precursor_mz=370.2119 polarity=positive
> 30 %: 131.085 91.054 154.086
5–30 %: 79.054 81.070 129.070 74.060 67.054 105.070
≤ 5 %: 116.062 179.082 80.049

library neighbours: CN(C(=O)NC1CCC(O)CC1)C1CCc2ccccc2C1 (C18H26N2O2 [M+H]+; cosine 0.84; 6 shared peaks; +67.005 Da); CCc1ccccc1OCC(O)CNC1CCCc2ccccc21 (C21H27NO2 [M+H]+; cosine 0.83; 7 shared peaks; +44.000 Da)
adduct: [M+H]+
formula: C21H27N3O3
precursor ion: C21H28N3O3+
fragments: 154.086 C8H12NO2+, 131.085 C10H11+, 91.054 C7H7+
rdbe: 10
smiles: O=C(NCc1noc2c1CCCC2)N1CCOC(CCc2ccccc2)C1
instrument: Orbitrap ID-X
collision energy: 60% (normalized)
